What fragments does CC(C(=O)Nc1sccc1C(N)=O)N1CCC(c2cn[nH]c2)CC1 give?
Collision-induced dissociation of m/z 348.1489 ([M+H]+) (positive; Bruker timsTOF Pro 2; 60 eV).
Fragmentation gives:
80.051(6);81.046(13);84.082(40)
93.046(83);94.066(8);95.061(2)
107.061(2);121.077(34);135.093(4)
152.017(7);178.135(100)
CCS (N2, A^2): 188.4
